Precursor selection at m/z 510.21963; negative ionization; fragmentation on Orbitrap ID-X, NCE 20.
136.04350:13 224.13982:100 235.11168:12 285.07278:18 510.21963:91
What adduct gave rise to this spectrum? [M-H]-. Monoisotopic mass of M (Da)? 511.2287. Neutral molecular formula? C23H37N5O4S2. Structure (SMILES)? CCNCCS(=O)(=O)NCC1(c2ccccc2)SC(NC(=O)C(C)(C)C)=NN1C(=O)C(C)(C)C. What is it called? Litronesib.
